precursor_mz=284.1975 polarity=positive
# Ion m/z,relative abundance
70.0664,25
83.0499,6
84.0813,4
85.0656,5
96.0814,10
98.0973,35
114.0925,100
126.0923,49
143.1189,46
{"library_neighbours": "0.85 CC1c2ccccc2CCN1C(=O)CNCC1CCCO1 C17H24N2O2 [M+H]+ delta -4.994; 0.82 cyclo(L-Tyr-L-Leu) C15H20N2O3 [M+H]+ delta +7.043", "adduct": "[M+H]+", "candidate_formulas": "C14H25N3O3 (+2.2 ppm), C12H27F2N3S (+3.0 ppm), C8H26N7O2P (+5.9 ppm), C12H22FN7 (-6.5 ppm), C14H28ClF2N (+8.4 ppm); 8 CHNOPSFCl formulas within 10 ppm", "formula": "C14H25N3O3", "fragments": "143.1189 C7H15N2O+, 126.0923 C7H12NO+, 114.0925 C6H12NO+, 98.0973 C6H12N+, 96.0814 C6H10N+, 85.0656 C5H9O+, 83.0499 C5H7O+, 70.0664 C4H8N+", "smiles": "CC1CCC(C(N)=O)CN1C(=O)CNCC1CCCO1", "name": "6-methyl-1-(2-{[(oxolan-2-yl)methyl]amino}acetyl)piperidine-3-carboxamide", "instrument": "Bruker timsTOF Pro 2", "collision_energy": "40 eV", "ccs": "167.9"}
